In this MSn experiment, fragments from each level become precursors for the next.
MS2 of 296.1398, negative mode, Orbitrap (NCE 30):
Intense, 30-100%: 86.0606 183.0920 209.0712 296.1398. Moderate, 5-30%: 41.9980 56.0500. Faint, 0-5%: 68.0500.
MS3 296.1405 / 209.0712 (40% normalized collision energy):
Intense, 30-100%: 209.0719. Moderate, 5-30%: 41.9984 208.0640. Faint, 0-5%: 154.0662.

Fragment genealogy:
C17H18N3O2-, minus C4H9NO gives C13H9N2O-
Q: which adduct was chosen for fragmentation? [M-H]-. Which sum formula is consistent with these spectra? C17H19N3O2. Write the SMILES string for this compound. Cc1ccc(-c2cccnc2)cc1NC(=O)N1CCOCC1.
